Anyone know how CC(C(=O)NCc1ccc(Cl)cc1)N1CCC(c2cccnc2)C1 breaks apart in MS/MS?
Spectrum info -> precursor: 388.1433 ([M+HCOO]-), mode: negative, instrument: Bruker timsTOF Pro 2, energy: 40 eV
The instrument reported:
# intense
118.0641 / 211.0661 [C10H12ClN2O-] / 223.0654 [C11H12ClN2O-] / 342.1380 [C19H21ClN3O-]
# moderate
111.0002 [C6H4Cl-] / 111.0059 / 138.0093 / 138.0142 / 140.0245 / 166.0063 [C8H5ClNO-] / 173.1103 / 194.0362 / 196.0485 / 196.0539 [C10H11ClNO-] / 342.1500
# faint
133.0687 / 160.0790 / 166.0023
CCS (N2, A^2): 191.5
